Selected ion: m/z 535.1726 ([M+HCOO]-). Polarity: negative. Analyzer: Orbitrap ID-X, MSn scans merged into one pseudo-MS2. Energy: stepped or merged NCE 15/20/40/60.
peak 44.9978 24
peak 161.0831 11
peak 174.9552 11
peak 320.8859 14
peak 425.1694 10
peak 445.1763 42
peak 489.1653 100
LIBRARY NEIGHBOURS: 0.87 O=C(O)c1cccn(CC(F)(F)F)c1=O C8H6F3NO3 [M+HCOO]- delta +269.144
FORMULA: C23H22F4N6O2
FRAGMENTS: 489.1653 C23H21F4N6O2-; 445.1763 C22H21F4N6-; 161.0831 C8H9N4-; 44.9978 CHO2-
NEUTRAL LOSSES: CH2O2 (formic acid from the adduct) to 489.1653
GROUPS: carbamate, pyridine, pyrimidine, trifluoromethyl
SMILES: Cc1cc(C(C)Nc2nccc(N3C(=O)OCC3C(C)F)n2)ncc1-c1ccnc(C(F)(F)F)c1
